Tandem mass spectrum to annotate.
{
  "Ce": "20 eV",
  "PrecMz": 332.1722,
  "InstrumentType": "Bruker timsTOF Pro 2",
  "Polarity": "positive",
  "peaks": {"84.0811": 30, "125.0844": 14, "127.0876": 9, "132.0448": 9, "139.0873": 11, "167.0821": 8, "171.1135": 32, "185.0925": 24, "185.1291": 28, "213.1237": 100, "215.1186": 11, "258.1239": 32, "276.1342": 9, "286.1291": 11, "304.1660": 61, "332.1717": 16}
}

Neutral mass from [M+H]+: 332.1722 - 1.0073 = 331.1649 Da.
Candidates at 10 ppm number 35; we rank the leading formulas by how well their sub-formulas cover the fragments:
C16H21N5O3 +1.5 ppm, 100%
C10H22N9O2P +4.6 ppm, 100%
C13H22FN5O4 -2.0 ppm, 98%
Candidate C16H21N5O3 preferred (+1.5 ppm, RDBE 9); candidates such as C10H22N9O2P achieve the same coverage only with more heteroatom kinds.
Taking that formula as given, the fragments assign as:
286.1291 C14H16N5O2+, loss of ethanol (C2H6O)
213.1237 C10H17N2O3+, loss of C6H5N3
185.1291 C9H17N2O2+, loss of C7H5N3O
185.0925 C8H13N2O3+, loss of C8H9N3
171.1135 C8H15N2O2+, loss of C8H7N3O
139.0873 C7H11N2O+, loss of C9H11N3O2
84.0811 C5H10N+, loss of C11H12N4O3; tetrahydropyridinium (piperidine type)
The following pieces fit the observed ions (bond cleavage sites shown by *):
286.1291 *C(=O)NC1CCCN(C(=O)Cn2nnc3ccccc32)C1
213.1237 *CC(=O)N1CCCC(NC(=O)OCC)C1
171.1135 *N1CCCC(NC(=O)OCC)C1
139.0873 *CC(=O)N1CCCC(N*)C1
The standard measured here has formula C16H21N5O3 and structure CCOC(=O)NC1CCCN(C(=O)Cn2nnc3ccccc32)C1.
Closely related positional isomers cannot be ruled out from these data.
